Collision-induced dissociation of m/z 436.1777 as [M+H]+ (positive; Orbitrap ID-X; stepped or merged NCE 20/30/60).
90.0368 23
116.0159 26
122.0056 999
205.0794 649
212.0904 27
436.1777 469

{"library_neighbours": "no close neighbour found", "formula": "C21H24F3N5S", "fragments": "205.0794 C11H13N2S+, 122.0056 C6H4NS+", "smiles": "N#Cc1ccc(CN2CCC(N3CCN(c4cccc(C(F)(F)F)n4)CC3)CC2)s1", "name": "5-[(4-{4-[6-(trifluoromethyl)pyridin-2-yl]piperazin-1-yl}piperidin-1-yl)methyl]thiophene-2-carbonitrile"}
